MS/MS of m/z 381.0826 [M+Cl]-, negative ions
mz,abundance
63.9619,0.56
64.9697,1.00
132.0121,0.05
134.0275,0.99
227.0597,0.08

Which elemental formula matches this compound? C13H22N4O3S2. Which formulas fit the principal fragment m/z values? 134.0275 C4H8NO2S-; 132.0121 C4H6NO2S-; 64.9697 HO2S-; 63.9619 O2S-. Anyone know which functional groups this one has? alcohol; sulfonamide; thioether. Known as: N-(cyclopropylmethyl)-6-{[2-hydroxy-2-methyl-3-(methylsulfanyl)propyl]amino}pyridazine-3-sulfonamide. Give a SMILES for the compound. CSCC(C)(O)CNc1ccc(S(=O)(=O)NCC2CC2)nn1. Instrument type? Orbitrap ID-X. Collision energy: NCE 60.
